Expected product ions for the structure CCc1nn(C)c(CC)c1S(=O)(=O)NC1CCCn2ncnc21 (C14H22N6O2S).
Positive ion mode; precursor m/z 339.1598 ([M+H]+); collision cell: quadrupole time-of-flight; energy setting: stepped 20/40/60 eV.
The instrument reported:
70.0655 4
109.0767 10
122.0730 38
137.1076 9
139.1234 6
155.0640 5
201.0699 100
339.1604 75
